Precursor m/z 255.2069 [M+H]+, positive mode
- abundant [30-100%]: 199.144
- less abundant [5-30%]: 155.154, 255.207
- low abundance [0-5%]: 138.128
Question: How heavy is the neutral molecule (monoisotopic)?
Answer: 254.1994
Question: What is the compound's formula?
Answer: C14H26N2O2
Question: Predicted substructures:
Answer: secondary amine, carbamate, piperidine
Question: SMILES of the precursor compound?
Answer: CC(C)(C)OC(=O)NC1CCCC12CCNCC2
Question: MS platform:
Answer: Orbitrap ID-X
Question: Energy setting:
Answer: 20% (normalized)
